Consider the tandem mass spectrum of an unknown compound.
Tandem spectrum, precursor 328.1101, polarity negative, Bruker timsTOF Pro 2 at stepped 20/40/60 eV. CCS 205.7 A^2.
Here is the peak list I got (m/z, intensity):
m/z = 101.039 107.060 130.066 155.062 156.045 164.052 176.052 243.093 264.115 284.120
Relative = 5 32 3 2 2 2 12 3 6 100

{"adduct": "[M-H]-", "neutral_mass": "329.1176", "neutral_losses": "CO2 (carbon dioxide) to 284.120", "formula": "C17H16FN3O3", "rdbe": "11", "groups": "carboxylic acid; amide; benzene ring; pyrimidine; aryl fluoride", "smiles": "N1(C(=O)c2cnc(C)nc2C)CCc2cc(F)c(C(=O)O)cc2C1"}
